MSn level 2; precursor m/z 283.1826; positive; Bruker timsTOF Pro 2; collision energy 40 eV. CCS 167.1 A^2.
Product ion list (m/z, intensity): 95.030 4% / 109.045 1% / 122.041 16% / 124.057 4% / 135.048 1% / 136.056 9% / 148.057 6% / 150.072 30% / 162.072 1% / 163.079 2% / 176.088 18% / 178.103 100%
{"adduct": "[M+H]+", "formula": "C15H23FN2O2", "smiles": "CC(O)C(O)CNC1CCCN(c2cccc(F)c2)C1"}
